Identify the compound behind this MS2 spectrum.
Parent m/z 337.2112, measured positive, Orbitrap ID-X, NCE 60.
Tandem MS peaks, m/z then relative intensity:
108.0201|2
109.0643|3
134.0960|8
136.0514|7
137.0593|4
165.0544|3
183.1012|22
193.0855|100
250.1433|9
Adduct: [M+H]+
Formula: C18H28N2O4
Smiles: CCOc1cc(OCC)cc(C(=O)NCCCN2CCOCC2)c1
